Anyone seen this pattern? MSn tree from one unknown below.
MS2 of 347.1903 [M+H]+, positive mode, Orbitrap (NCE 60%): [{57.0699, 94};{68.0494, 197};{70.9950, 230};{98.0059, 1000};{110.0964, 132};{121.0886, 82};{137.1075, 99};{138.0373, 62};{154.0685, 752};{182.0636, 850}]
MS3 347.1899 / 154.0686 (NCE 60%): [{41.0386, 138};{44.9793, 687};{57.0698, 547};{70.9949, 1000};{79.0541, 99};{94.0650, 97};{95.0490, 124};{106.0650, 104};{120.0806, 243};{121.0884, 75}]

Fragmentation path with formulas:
C18H27N4OS+, minus C10H15N3O gives C8H12NS+
Question: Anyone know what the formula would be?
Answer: C18H26N4OS
Question: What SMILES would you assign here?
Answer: CC(C)c1ncc(CN(C)C(=O)c2sc(C(C)(C)C)nc2C)cn1
